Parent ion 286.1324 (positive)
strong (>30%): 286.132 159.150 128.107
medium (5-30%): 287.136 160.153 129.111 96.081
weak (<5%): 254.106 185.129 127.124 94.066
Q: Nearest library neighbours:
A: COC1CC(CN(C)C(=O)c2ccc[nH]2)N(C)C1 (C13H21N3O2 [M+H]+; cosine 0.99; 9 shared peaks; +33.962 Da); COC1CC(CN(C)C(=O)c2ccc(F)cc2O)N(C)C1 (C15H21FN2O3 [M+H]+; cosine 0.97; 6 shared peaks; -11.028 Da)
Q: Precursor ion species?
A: [M+H]+
Q: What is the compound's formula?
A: C13H20ClN3O2
Q: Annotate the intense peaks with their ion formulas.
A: 159.150 C8H19N2O+; 128.107 C7H14NO+; 127.124 C7H15N2+; 96.081 C6H10N+
Q: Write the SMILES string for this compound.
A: N(C)(CC1CC(OC)CN1C)C(=O)c1cc(Cl)c[nH]1
Q: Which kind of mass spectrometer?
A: Bruker timsTOF Pro 2
Q: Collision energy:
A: 20 eV
Q: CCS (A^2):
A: 163.8
